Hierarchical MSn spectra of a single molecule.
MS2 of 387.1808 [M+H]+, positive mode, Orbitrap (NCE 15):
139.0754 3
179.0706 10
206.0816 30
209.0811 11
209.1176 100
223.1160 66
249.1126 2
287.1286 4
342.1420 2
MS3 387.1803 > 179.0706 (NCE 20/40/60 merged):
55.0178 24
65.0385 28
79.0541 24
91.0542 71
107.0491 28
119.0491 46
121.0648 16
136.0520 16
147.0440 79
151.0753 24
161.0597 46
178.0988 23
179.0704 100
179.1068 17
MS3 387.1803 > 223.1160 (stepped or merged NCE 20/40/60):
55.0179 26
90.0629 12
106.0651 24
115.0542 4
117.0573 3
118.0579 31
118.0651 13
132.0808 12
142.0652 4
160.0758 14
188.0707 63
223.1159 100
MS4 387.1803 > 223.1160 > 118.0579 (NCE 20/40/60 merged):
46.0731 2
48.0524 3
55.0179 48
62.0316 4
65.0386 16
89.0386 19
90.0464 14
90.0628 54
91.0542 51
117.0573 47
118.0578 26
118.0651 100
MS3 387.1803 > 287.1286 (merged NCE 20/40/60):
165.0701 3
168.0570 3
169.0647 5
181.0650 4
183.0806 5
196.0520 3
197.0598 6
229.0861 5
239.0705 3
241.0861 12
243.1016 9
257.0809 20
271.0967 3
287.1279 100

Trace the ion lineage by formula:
C22H27O6+ -(C12H16O3)-> C10H11O3+
C22H27O6+ -(C5H8O2)-> C17H19O4+
1. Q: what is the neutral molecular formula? C22H26O6
2. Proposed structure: COc1cc(C=CC=O)ccc1OC(C)Cc1cc(OC)c(OC)c(OC)c1
